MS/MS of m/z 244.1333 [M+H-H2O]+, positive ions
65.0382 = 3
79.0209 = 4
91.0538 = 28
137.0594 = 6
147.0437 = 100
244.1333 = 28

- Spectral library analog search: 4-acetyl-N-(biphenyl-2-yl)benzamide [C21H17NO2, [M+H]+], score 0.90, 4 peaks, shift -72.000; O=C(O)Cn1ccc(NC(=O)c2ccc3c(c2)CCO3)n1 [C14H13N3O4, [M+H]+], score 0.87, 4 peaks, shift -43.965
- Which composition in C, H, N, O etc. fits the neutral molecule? C15H19NO3
- Formula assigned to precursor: C15H18NO2+
- Label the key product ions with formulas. 147.0437 C9H7O2+; 91.0538 C7H7+; 65.0382 C5H5+
- Groups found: amide; alcohol; benzene ring; piperidine
- Deduced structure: CC1(O)CCCN(C(=O)c2ccc3c(c2)CCO3)C1
- Which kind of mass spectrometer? Orbitrap ID-X
- Energy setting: merged NCE 20/30/60
